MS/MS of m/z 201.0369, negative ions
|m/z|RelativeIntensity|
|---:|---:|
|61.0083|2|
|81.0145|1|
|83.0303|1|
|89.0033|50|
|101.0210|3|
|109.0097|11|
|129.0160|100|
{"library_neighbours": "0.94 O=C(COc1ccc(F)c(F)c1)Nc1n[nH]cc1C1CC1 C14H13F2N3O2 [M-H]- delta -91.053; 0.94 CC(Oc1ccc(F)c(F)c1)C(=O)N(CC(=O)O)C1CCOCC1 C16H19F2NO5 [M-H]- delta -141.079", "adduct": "[M-H]-", "formula": "C9H8F2O3", "precursor_ion": "C9H7F2O3-", "fragments": "129.0160 C6H3F2O-, 109.0097 C6H2FO-, 89.0033 C6HO-", "rdbe": "5", "smiles": "CC(Oc1ccc(F)c(F)c1)C(=O)O", "name": "2-(3,4-difluorophenoxy)propanoic acid", "instrument": "Orbitrap ID-X", "collision_energy": "NCE 60%"}
